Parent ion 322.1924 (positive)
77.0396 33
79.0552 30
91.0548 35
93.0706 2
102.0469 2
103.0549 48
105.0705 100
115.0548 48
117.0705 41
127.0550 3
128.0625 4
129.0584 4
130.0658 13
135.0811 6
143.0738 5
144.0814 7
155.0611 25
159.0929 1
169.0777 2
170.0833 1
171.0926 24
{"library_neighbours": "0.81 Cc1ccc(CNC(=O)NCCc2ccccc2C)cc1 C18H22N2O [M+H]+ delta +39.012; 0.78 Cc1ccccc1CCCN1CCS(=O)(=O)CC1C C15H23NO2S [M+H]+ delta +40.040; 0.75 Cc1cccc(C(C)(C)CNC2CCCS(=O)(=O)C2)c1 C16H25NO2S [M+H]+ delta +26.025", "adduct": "[M+H]+", "neutral_mass": "321.1841", "candidate_formulas": "C10H24FN9S (-2.5 ppm), C19H28ClNO (-2.5 ppm), C20H23N3O (+3.1 ppm); 16 CHNOPSFCl formulas within 10 ppm", "formula": "C20H23N3O", "rdbe": "11", "groups": "alcohol; secondary amine; benzene ring; pyrazole", "smiles": "CC(NCc1cccc(-c2cnn(C)c2)c1)c1cccc(CO)c1", "instrument": "Bruker timsTOF Pro 2", "collision_energy": "60 eV", "ccs": "186.5"}
